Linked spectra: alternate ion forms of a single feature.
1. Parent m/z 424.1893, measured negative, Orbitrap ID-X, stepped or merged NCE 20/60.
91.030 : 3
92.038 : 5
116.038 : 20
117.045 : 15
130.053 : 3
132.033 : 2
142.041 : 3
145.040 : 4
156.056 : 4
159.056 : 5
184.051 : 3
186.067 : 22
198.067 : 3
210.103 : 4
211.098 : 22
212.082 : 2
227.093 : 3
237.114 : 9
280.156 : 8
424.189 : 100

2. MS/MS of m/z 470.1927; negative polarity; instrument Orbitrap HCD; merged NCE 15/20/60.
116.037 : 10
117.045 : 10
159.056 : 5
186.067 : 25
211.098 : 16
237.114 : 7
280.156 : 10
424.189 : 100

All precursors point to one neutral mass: 425.1966 from 424.1893 as [M-H]-, 425.1945 from 470.1927 as [M+HCOO]-.
From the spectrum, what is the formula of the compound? C24H23N7O. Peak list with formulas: from the [M-H]- precursor, 237.114 C14H13N4-; 211.098 C12H11N4-; 186.067 C10H8N3O-; 117.045 C7H5N2-; 116.038 C7H4N2-. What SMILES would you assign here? O=C(c1ccc2nc[nH]c2c1)N1CCN(c2nc(-c3ccccn3)nc3c2CCC3)CC1.
